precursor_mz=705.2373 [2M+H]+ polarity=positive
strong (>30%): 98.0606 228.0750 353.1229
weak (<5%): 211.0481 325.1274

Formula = C16H15F3N4O2
Rdbe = 10
Smiles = O=C1CCCC(C(=O)Nc2cnn(-c3ccc(C(F)(F)F)cc3)c2)N1
Instrument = Bruker timsTOF Pro 2
Collision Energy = 60 eV
Ccs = 254.8
